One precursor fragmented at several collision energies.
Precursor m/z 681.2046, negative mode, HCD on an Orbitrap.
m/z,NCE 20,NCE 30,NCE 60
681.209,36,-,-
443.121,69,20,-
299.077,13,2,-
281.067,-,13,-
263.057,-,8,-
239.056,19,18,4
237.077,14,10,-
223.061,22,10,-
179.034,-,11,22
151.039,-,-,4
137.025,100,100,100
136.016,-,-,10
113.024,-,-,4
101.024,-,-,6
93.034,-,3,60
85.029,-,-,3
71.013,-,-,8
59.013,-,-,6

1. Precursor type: [M-H]-
2. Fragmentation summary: 443.121 C19H23O12-; 299.077 C13H15O8-; 281.067 C13H13O7-; 239.056 C11H11O6-; 237.077 C12H13O5-; 223.061 C11H11O5-; 179.034 C9H7O4-; 137.025 C7H5O3-
3. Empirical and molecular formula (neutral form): C31H38O17
4. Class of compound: Cinnamic acids and derivatives / Hydroxycinnamic acids and derivatives
5. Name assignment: Tenuifoliside A
6. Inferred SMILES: COc1cc(C=CC(=O)OC2C(O)C(CO)OC2(CO)OC2OC(COC(=O)c3ccc(O)cc3)C(O)C(O)C2O)cc(OC)c1OC
